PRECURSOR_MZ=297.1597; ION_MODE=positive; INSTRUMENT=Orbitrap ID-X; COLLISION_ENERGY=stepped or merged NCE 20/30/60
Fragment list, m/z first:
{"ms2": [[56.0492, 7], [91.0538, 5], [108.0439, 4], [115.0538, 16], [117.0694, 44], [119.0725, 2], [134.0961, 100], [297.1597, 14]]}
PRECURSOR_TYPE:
[M+H-H2O]+
Provide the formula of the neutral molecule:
C18H22N2O3
What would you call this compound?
1-(4-ethoxyphenyl)-3-(2-hydroxy-2-phenylpropyl)urea
Which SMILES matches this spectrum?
O=C(NCC(C)(O)c1ccccc1)Nc1ccc(OCC)cc1
